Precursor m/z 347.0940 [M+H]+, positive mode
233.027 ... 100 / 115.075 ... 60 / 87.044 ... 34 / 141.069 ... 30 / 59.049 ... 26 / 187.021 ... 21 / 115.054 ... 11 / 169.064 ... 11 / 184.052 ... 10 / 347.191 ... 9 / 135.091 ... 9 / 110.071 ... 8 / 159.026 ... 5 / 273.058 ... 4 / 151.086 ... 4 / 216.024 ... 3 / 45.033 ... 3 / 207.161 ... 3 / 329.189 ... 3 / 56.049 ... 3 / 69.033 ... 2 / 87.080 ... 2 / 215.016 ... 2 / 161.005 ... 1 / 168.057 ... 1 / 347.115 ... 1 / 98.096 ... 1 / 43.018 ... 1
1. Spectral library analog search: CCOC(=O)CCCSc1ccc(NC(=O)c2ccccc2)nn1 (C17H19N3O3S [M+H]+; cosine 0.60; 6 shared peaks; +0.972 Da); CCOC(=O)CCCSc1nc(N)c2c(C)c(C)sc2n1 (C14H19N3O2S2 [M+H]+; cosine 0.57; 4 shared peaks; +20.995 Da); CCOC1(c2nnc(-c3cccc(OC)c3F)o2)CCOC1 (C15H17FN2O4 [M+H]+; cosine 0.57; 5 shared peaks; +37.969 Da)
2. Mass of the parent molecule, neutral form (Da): 346.0875
3. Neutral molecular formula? C18H18O5S
4. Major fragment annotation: 233.027 C12H9O3S+, 115.075 C6H11O2+, 87.044 C4H7O2+
5. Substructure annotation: ester, sulfone, benzene ring
6. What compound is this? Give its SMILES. CCOC(=O)C(C)(C)Oc1cccc2c1S(=O)(=O)c1ccccc1-2
7. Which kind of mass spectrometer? Orbitrap ID-X
8. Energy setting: NCE 15/20/60 merged
